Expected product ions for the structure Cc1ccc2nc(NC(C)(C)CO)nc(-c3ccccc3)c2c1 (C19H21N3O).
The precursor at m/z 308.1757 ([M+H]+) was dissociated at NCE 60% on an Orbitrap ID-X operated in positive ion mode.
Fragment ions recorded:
  [55.054, 5%] C4H7+
  [77.039, 4%] C6H5+
  [95.049, 4%]
  [133.076, 5%]
  [158.071, 13%] C9H8N3+
  [219.092, 22%] C15H11N2+
  [236.118, 100%] C15H14N3+
  [237.102, 6%]
